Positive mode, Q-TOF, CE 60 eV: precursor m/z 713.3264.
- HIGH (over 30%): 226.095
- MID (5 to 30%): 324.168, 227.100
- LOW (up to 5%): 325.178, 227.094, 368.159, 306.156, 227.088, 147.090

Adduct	[2M+Na]+
Neutral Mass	345.1689
Formula	C18H23N3O4
Fragments	324.168 C17H23N3NaO2+; 226.095 C11H13N3NaO+
Groups	carboxylic acid; amide; benzene ring; indole
Smiles	CNC(=O)Cn1ccc2ccc(NC(=O)C(C(=O)O)C(C)(C)C)cc21
